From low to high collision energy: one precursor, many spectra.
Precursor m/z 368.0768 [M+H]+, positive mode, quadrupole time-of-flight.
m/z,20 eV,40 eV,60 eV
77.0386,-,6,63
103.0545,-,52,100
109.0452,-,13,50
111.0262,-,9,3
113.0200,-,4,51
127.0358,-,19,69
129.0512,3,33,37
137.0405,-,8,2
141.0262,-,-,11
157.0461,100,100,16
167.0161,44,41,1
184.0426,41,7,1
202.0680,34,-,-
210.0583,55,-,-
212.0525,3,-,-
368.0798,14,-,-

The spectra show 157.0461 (C8H7F2O+) as the strongest signal at low energy, with 103.0545 (C8H7+) taking its place at high energy.
FORMULA: C17H15F2NO4S
SMILES: CC(Oc1ccc(F)c(F)c1)C(=O)NC1CS(=O)(=O)c2ccccc21
